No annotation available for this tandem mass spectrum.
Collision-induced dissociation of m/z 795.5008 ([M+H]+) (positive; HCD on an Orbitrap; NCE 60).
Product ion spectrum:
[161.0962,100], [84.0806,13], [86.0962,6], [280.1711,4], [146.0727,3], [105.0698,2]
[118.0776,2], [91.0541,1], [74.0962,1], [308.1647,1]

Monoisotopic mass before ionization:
794.4942
What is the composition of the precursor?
C43H67N6O8+
Major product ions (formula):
161.0962 C11H13O+; 146.0727 C10H10O+; 86.0962 C5H12N+; 84.0806 C5H10N+
Which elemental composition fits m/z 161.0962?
C11H13O+
Neutral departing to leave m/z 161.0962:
C32H54N6O7
Which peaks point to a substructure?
86.0962 = leucine/isoleucine immonium
Which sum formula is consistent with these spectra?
C43H66N6O8
Number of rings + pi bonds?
14
Q: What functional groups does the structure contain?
ester; amide; alcohol; methoxy; tertiary amine; benzene ring
Connectivity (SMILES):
CCN(CC)CCCCC(NC(=O)C(CC(C)C)NC(=O)C(C)NC(=O)C(Cc1ccccc1)NC(=O)c1ccc(C(C)(C)C)cc1)C(=O)NC(CO)C(=O)OC
